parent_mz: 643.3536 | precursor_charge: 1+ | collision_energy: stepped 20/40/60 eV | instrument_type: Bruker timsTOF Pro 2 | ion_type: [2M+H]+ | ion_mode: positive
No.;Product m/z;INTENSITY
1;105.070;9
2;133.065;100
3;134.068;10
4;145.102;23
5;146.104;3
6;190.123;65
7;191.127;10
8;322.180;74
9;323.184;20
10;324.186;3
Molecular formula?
C21H23NO2
Annotated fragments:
322.180 C21H24NO2+, 190.123 C12H16NO+, 133.065 C9H9O+
Can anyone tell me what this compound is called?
N-(3,4-dihydro-2H-1-benzopyran-4-yl)-2-(5,6,7,8-tetrahydronaphthalen-2-yl)acetamide
SMILES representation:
O=C(Cc1ccc2c(c1)CCCC2)NC1CCOc2ccccc21
